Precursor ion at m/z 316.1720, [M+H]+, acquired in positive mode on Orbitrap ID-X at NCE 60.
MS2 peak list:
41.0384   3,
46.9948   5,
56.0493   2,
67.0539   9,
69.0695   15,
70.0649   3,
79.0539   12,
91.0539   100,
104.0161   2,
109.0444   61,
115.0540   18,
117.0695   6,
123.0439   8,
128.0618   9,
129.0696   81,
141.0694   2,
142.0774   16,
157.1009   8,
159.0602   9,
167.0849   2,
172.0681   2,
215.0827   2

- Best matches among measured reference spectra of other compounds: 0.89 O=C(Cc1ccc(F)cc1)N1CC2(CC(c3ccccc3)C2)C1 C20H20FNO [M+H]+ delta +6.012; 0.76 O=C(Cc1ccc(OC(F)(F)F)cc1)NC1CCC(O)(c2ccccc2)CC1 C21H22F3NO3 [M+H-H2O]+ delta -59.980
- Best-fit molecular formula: C19H25NOS
- Major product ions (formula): 142.0774 C11H10+, 129.0696 C10H9+, 128.0618 C10H8+, 115.0540 C9H7+, 91.0539 C7H7+, 79.0539 C6H7+, 69.0695 C5H9+, 67.0539 C5H7+
- Fragment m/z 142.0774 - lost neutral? C8H16NOS
- Are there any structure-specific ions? 91.0539 = benzyl/tropylium
- Structure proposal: O=C(CSC1CCCC1)N1CC2(CC(c3ccccc3)C2)C1
